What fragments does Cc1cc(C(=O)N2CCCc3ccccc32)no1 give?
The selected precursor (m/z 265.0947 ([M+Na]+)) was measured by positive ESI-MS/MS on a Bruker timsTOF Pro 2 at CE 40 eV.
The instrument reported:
# Tall (>30%)
115.0474 132.0451 [C8H6NO+] 132.0805 [C9H10N+] 160.0729
# Medium (5-30%)
91.0549 [C7H7+] 104.0499 [C7H6N+] 118.0650 [C8H8N+] 140.0488 [C10H6N+] 142.0672
# Short (<5%)
98.0960
CCS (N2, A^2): 165.1
